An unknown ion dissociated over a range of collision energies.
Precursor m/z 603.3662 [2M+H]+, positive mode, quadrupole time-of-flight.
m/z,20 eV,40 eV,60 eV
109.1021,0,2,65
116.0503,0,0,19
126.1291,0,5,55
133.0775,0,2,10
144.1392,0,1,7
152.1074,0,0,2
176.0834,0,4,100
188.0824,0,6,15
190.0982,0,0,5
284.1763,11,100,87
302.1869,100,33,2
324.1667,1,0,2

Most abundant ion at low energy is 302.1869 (C17H24N3O2+); at high energy it is 176.0834 (C9H10N3O+).
1. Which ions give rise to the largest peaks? 302.1869 C17H24N3O2+; 284.1763 C17H22N3O+; 188.0824 C10H10N3O+; 176.0834 C9H10N3O+; 126.1291 C8H16N+; 116.0503 C8H6N+; 109.1021 C8H13+
2. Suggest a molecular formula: C17H23N3O2
3. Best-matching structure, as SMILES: C(NC(=O)NCC1(C)CCCCC1O)c1cccc(C#N)c1
